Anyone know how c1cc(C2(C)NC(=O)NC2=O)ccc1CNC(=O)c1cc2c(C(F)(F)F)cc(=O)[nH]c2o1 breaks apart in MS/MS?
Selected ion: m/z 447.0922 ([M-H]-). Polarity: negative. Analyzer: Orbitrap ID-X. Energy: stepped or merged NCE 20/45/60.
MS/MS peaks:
41.998 (18), 134.004 (3), 154.010 (42), 158.022 (11), 159.006 (6), 173.009 (4), 174.017 (37), 182.005 (4), 202.012 (100), 245.017 (6), 361.080 (6), 376.091 (17), 403.102 (4), 404.086 (11), 447.092 (89)
